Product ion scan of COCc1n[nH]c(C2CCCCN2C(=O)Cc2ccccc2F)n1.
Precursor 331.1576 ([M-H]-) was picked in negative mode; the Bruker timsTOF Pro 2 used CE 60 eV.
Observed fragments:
strong (>30%): 164.107 195.125
medium (5-30%): 109.046 112.052 135.093 163.099 165.115
weak (<5%): 82.041 108.056 138.067 193.107
Collision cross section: 180.8
